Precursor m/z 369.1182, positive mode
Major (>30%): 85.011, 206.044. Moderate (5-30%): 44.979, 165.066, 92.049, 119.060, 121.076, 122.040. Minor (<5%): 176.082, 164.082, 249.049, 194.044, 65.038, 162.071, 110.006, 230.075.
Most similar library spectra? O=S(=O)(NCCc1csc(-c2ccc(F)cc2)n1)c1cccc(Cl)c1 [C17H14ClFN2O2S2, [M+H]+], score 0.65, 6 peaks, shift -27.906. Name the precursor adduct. [M+H]+. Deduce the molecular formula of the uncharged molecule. C19H17FN4OS. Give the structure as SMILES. O=C(NCCc1csc(-c2ccc(F)cc2)n1)c1cc2c(nn1)CCC2. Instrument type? Orbitrap ID-X. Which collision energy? 60% (normalized).
